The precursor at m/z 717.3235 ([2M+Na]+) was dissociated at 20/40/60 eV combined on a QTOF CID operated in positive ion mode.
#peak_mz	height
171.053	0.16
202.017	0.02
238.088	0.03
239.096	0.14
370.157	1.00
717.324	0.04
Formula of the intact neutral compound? C18H25N3O2S. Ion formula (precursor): C36H50N6NaO4S2+. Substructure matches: amide; pyridine; imidazole. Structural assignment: CC1CCCC(NC(=O)CS(=O)Cc2cn3ccccc3n2)C1C. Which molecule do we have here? N-(2,3-dimethylcyclohexyl)-2-({imidazo[1,2-a]pyridin-2-yl}methanesulfinyl)acetamide.
